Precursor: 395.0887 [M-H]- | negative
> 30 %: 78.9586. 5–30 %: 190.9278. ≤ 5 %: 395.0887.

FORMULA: C18H21O8P
PRECURSOR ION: C18H20O8P-
FRAGMENTS: 78.9586 O3P-
DIAGNOSTIC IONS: 78.9586 = metaphosphate
RDBE: 9
SMILES: COc1c(OC)cc(C=Cc2ccc(OC)c(OP(=O)(O)O)c2)cc1OC
NAME: Fosbretabulin
INSTRUMENT: Orbitrap ID-X
COLLISION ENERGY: NCE 20%
